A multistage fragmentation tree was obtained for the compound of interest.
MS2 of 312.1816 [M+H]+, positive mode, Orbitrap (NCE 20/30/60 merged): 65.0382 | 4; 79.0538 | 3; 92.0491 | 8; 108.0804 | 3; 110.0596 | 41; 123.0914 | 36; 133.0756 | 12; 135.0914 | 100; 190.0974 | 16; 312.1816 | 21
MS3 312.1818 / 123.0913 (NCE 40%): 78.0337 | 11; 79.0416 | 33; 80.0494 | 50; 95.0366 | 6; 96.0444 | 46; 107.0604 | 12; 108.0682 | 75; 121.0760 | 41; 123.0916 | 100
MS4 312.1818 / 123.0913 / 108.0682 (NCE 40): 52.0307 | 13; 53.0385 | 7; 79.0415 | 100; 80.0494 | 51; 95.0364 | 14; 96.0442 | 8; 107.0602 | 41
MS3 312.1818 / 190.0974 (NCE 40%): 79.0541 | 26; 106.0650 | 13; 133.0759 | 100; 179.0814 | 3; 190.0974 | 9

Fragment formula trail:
C17H22N5O+, minus C10H11N3O gives C7H11N2+, minus CH3 gives C6H8N2+
C17H22N5O+, minus C7H10N2 gives C10H12N3O+
Best-fit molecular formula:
C17H21N5O
Give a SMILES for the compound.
CN(C)c1ncccc1CNC(=O)c1ncnc2c1CCCC2
